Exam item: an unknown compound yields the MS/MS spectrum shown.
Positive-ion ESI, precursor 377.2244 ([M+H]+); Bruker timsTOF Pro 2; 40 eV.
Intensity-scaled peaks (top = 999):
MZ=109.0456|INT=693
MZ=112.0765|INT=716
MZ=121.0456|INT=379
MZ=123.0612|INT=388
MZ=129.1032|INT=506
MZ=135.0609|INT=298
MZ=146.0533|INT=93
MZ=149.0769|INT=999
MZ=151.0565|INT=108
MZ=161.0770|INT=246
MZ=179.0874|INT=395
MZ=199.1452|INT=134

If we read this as [M+H]+, the neutral should be 377.2244 - 1.0073 = 376.2171 Da.
43 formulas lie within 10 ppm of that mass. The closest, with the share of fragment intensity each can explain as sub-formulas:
C21H29FN2O3 +2.4 ppm, 100%
C15H30FN6O2P +5.1 ppm, 95%
C14H26F2N8O2 +6.5 ppm, 95%
The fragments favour C21H29FN2O3 (+2.4 ppm; RDBE 8).
Formulas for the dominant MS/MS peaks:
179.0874 C11H12FO+, loss of C10H18N2O2
161.0770 C11H10F+, loss of C10H20N2O3
149.0769 C10H10F+, loss of C11H20N2O3
135.0609 C9H8F+, loss of C12H22N2O3
129.1032 C6H13N2O+, loss of C15H17FO2
123.0612 C8H8F+, loss of C13H22N2O3
121.0456 C8H6F+, loss of C13H24N2O3
112.0765 C6H10NO+, loss of C15H20FNO2
109.0456 C7H6F+, loss of C14H24N2O3; fluorobenzyl
Each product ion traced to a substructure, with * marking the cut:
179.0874 *C1(c2ccc(F)cc2)CCOCC1
129.1032 *NC(=O)C1CCN(*)CC1
Everything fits C1CN(C(=O)C(C)C)CCC1C(=O)NC1(c2ccc(F)cc2)CCOCC1, a C21H29FN2O3 molecule.
